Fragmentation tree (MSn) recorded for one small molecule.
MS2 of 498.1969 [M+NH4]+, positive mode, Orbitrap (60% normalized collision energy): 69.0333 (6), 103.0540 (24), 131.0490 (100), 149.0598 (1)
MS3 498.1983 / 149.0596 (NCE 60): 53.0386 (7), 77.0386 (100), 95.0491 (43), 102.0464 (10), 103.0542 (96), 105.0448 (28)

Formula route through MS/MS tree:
C23H32NO11+, minus C14H23NO9 gives C9H9O2+
formula: C23H28O11
class: Fatty acyl glycosides
smiles: COC(=O)C1=CC(O)C(O)C(OC2OC(CO)C(O)C(O)C2OC(=O)C=Cc2ccccc2)C1
